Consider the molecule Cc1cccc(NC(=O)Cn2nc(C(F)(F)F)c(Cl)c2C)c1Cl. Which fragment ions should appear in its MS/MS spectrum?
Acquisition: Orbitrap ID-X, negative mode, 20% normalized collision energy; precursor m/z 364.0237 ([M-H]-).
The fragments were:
> 182.9944 6 [C5H3ClF3N2-]
> 197.0099 23 [C6H5ClF3N2-]
> 222.9893 8 [C7H3ClF3N2O-]
> 364.0247 100 [C14H11Cl2F3N3O-]
